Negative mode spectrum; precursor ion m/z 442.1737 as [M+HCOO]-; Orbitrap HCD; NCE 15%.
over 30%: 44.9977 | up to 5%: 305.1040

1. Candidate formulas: C10H27ClF3N9S (+1.1 ppm), C20H23N5O4 (+1.2 ppm), C15H24ClN9O2 (+3.4 ppm), C19H34Cl2FNS (-4.6 ppm); 43 CHNOPSFCl formulas within 5 ppm
2. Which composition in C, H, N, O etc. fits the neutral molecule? C20H23N5O4
3. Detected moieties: amide, lactam, alcohol, benzene ring, pyrrolidine
4. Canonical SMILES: CCc1nnc(C2CC(O)CN2C(=O)C2=NN(c3cccc(C)c3)C(=O)CC2)o1
